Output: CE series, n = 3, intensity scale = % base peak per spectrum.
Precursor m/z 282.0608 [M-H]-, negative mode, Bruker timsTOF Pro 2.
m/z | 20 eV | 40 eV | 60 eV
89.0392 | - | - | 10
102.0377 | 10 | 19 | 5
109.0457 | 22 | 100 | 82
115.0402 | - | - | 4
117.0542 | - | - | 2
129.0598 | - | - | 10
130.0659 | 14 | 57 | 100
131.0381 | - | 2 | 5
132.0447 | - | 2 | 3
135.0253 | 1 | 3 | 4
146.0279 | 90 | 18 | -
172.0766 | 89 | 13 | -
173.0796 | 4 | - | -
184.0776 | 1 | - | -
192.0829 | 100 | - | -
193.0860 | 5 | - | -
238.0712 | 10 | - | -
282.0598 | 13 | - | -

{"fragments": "238.0712 C12H13FNOS-; 192.0829 C11H11FNO-; 172.0766 C11H10NO-; 146.0279 C5H8NO2S-; 109.0457 C7H6F-; 102.0377 C4H8NS-; 89.0392 C7H5-", "formula": "C13H14FNO3S", "smiles": "O=C(Cc1ccccc1F)NC1(C(=O)O)CCSC1"}
